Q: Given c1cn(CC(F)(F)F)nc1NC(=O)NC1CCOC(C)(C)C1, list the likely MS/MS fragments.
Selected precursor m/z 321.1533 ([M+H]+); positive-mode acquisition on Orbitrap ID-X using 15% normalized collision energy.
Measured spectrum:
[74.0594,3] [95.0849,13] [113.0954,4] [192.0376,2] [209.0644,100] [265.0910,6] [321.1537,6]
